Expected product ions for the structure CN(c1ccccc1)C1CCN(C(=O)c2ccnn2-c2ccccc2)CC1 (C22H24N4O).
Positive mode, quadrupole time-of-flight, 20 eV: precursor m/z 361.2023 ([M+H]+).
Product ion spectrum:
- weak (0-5%): 108.082 [C7H10N+]	200.082 [C11H10N3O+]
- medium (5-30%): 212.083 [C12H10N3O+]	120.081 [C8H10N+]
- strong (30-100%): 254.130 [C15H16N3O+]	361.203 [C22H25N4O+]	171.056 [C10H7N2O+]
Ion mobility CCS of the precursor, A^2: 181.6
